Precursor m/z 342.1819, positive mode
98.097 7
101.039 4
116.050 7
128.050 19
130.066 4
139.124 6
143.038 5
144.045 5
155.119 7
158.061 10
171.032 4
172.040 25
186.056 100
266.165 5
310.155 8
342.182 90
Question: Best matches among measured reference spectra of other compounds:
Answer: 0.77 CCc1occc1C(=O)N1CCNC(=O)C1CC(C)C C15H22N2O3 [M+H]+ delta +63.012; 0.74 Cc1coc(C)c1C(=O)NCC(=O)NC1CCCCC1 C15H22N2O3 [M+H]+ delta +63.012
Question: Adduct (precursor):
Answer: [M+H]+
Question: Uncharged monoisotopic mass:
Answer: 341.1739
Question: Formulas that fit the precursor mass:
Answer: C19H23N3O3 (+2.0 ppm), C17H28NO4P (-2.8 ppm), C14H24ClN7O (+4.5 ppm), C15H19N9O (+9.9 ppm); 42 CHNOPSFCl formulas within 10 ppm
Question: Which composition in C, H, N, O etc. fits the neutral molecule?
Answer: C19H23N3O3
Question: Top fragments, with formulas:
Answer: 310.155 C18H20N3O2+, 186.056 C11H8NO2+, 172.040 C10H6NO2+, 158.061 C10H8NO+, 128.050 C9H6N+
Question: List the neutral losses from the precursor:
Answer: CH4O (methanol) to 310.155
Question: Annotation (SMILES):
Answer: COc1c(C(=O)N(C)C2CCCCN(C)C2=O)cnc2ccccc12
Question: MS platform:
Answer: Bruker timsTOF Pro 2
Question: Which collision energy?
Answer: 20/40/60 eV combined
Question: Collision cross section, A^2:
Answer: 182.8
